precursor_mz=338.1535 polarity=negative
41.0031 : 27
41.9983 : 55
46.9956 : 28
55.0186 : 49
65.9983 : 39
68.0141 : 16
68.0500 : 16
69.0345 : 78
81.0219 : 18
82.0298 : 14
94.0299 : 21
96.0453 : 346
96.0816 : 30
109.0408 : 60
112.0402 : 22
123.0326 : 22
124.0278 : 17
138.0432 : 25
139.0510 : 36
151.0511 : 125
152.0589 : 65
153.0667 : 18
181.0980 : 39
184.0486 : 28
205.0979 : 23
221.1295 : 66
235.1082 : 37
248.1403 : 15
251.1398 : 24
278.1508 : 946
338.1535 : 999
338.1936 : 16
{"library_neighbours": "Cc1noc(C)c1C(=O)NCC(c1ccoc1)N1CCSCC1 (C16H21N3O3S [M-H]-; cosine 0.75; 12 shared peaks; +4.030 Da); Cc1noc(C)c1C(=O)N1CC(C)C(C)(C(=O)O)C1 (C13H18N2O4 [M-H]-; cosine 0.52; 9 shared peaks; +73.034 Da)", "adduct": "[M-H]-", "formula": "C16H25N3O3S", "fragments": "278.1508 C14H20N3O3-; 221.1295 C12H17N2O2-; 151.0511 C7H7N2O2-; 96.0453 C5H6NO-; 69.0345 C4H5O-", "diagnostic_ions": "41.9983 = cyanate", "smiles": "c1(C)onc(C)c1C(=O)NCC1(N2CCSCC2)CCOCC1", "instrument": "Orbitrap ID-X, MSn scans merged into one pseudo-MS2", "collision_energy": "NCE 20/40/45/60 merged"}
